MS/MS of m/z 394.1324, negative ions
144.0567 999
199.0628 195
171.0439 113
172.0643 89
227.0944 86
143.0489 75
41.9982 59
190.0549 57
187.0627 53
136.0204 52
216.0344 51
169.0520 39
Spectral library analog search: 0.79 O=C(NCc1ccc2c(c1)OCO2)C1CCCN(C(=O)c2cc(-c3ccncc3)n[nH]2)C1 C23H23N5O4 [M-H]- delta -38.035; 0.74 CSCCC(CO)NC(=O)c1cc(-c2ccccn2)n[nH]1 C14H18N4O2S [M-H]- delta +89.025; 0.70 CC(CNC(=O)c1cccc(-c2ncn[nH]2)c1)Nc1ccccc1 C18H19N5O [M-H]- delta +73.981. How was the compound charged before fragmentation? [M-H]-. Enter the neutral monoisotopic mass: 395.1394. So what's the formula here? C20H18FN5O3. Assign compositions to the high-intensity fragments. 227.0944 C12H11N4O-, 199.0628 C10H7N4O-, 190.0549 C10H7FN2O-, 187.0627 C9H7N4O-, 171.0439 C9H5N3O-, 144.0567 C8H6N3-, 143.0489 C8H5N3-, 41.9982 CNO-. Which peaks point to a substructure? 41.9982 = cyanate. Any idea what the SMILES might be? COc1ccc(C2=NOC(CNC(=O)c3cn[nH]c3-c3ccncc3)C2)cc1F. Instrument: Orbitrap ID-X. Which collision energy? NCE 45%.
